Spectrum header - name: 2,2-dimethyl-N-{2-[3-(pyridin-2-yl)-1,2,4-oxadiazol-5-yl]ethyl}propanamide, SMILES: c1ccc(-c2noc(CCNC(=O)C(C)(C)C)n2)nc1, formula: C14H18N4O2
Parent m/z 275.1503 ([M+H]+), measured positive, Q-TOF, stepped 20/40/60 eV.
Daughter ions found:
LARGE, > 30 %: [174.067]
MEDIUM, 5–30 %: [275.151, 191.094, 162.067, 120.057, 78.034]
SMALL, ≤ 5 %: [257.140, 201.078, 102.092]
